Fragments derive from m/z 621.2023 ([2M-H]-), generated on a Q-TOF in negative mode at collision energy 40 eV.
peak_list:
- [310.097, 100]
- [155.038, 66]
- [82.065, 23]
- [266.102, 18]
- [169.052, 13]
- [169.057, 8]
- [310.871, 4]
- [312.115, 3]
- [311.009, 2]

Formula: C14H18ClN3O3
Fragments: 310.097 C14H17ClN3O3-; 155.038 C7H8ClN2-; 82.065 C5H8N-
Rdbe: 7
Groups: carboxylic acid, amide, pyrimidine, aryl chloride
Smiles: CC(C)c1ncc(Cl)c(C(=O)N(C2CC2)C(C)C(=O)O)n1
